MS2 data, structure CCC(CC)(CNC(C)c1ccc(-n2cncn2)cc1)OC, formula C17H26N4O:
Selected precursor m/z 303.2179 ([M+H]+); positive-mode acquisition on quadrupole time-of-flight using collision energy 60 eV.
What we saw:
172.088 15 C10H10N3+
157.064 8
145.077 17
130.066 9 C9H8N+
128.050 7
118.065 47 C8H8N+
117.058 79 C8H7N+
116.052 17 C8H6N+
115.055 8 C9H7+
103.055 12 C8H7+
91.055 100 C7H7+
77.039 8 C6H5+
